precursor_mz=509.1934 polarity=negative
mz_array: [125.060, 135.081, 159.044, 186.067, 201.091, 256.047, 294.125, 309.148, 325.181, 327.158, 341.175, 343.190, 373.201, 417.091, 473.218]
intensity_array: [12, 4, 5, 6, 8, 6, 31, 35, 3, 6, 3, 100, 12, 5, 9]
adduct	[M+Cl]-
candidate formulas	C26H34O8 (-2.9 ppm), C18H34F3N4O5P (+4.4 ppm), C20H40FO7PS (+5.0 ppm); 101 CHNOPSFCl formulas within 5 ppm
formula	C26H34O8
fragments	473.218 C26H33O8-; 373.201 C22H29O5-; 294.125 C19H18O3-; 201.091 C13H13O2-; 186.067 C12H10O2-; 159.044 C10H7O2-; 135.081 C9H11O-; 125.060 C7H9O2-
class	Steroids and steroid derivatives / Pregnane steroids
smiles	CC1CC2C(C(O)CC3(C)C2CCC3(O)C(=O)COC(=O)CCC(=O)O)C2(C)C=CC(=O)C=C12
name	Methylprednisolone hemisuccinate
instrument	Orbitrap ID-X, MSn scans merged into one pseudo-MS2
collision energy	NCE 15/20/40/60 merged
